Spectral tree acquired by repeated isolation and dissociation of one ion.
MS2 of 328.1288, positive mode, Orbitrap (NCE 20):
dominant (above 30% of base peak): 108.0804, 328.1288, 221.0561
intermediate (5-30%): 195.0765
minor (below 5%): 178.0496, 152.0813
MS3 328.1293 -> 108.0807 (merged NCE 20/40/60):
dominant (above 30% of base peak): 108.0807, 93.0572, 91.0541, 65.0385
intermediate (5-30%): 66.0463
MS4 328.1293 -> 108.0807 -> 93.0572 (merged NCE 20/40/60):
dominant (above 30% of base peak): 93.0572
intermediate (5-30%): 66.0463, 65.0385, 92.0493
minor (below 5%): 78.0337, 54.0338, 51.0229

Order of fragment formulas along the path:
C17H18N3O4+ -(C10H8N2O4)-> C7H10N+ -(CH3)-> C6H7N+
ADDUCT: [M+H]+
FORMULA: C17H17N3O4
SMILES: Cc1ccc(NC(=O)NN=Cc2ccc(OCC(=O)O)cc2)cc1
